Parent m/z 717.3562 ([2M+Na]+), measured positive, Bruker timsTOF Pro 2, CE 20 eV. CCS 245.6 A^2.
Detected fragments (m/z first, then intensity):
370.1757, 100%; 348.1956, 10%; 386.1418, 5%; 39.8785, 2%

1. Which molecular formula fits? C18H25N3O4
